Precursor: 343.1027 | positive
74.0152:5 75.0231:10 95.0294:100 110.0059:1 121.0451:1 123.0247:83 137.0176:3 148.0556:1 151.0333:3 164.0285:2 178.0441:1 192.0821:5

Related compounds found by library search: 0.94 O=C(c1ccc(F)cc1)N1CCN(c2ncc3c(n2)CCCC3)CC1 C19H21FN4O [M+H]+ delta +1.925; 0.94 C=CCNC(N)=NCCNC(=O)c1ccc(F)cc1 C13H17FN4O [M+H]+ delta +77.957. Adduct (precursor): [M+H]+. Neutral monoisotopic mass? 342.0951. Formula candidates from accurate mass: C17H15FN4OS (+1.1 ppm), C22H12F2N2 (-4.2 ppm), C9H20ClN6O4P (-5.2 ppm), C19H16ClFN2O (+5.6 ppm), C9H11F5N8O (-6.4 ppm); 89 CHNOPSFCl formulas within 10 ppm. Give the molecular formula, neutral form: C17H15FN4OS. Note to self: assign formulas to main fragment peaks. 192.0821 C11H11FNO+, 123.0247 C7H4FO+, 95.0294 C6H4F+, 75.0231 C6H3+. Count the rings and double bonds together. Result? 12. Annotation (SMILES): O=C(c1cccc(F)c1)N1CCN(c2nc3cccnc3s2)CC1. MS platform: Bruker timsTOF Pro 2. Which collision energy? 60 eV. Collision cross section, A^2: 183.1.
